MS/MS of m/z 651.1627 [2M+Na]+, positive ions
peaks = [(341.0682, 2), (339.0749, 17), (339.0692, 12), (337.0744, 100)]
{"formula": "C14H19ClN2O2S", "fragments": "337.0744 C14H19ClN2NaO2S+", "instrument": "Bruker timsTOF Pro 2", "collision_energy": "20 eV", "ccs": "241.6"}
